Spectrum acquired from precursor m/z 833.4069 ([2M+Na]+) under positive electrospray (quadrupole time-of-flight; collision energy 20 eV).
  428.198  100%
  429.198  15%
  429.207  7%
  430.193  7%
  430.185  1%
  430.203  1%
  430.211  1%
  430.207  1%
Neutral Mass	405.2086
Formula	C21H31N3O3S
